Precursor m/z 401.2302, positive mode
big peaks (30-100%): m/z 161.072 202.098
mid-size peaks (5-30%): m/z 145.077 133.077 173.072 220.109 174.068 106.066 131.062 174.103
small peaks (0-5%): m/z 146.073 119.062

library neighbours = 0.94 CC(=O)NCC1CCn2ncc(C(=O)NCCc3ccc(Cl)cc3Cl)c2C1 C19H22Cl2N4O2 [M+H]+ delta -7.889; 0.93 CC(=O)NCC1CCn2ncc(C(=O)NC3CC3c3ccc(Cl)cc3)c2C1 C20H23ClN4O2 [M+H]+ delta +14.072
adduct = [M+H]+
formula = C20H28N6O3
fragments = 202.098 C11H12N3O+, 161.072 C9H9N2O+, 145.077 C9H9N2+
smiles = CC(=O)NCC1CCn2ncc(C(=O)NC(c3nc(C4CC4)no3)C(C)C)c2C1
instrument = Bruker timsTOF Pro 2
collision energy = 60 eV
ccs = 200.4
